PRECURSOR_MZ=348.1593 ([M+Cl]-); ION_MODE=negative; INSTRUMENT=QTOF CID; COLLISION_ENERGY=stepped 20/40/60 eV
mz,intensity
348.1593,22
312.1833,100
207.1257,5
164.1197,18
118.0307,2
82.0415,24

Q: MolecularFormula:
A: C17H23N5O
Q: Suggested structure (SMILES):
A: O=C(NCCc1ccncc1)Nc1ccnn1C1CCCCC1
